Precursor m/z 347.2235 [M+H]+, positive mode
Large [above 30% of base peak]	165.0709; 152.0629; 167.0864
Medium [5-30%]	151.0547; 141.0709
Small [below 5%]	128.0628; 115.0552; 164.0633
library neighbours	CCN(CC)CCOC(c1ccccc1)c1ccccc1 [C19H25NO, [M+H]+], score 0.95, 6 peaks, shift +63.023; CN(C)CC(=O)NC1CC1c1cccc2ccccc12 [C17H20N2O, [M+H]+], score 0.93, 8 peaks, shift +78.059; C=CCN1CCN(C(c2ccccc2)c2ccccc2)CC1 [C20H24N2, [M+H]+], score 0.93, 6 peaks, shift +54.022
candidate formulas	C22H26N4 (+1.4 ppm), C15H31N4O3P (+8.2 ppm), C13H29F3N4O3 (-8.5 ppm), C16H30F4O3 (+9.0 ppm), C14H27FN6O3 (+9.7 ppm); 27 CHNOPSFCl formulas within 10 ppm
formula	C22H26N4
fragments	167.0864 C13H11+; 165.0709 C13H9+
smiles	c1ccc(C(NCCc2nnc3n2CCCCC3)c2ccccc2)cc1
instrument	Bruker timsTOF Pro 2
collision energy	60 eV
ccs	187.5
